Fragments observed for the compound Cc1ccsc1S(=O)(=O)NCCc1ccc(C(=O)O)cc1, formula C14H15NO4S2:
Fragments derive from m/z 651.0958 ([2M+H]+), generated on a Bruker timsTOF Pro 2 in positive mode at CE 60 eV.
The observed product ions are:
| m/z | rel. int. | ion |
|---|---|---|
| 131.0508 | 100 | C9H7O+ |
| 160.9726 | 52 | C5H5O2S2+ |
| 119.0511 | 35 |  |
| 149.0610 | 21 | C9H9O2+ |
CCS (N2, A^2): 232.4
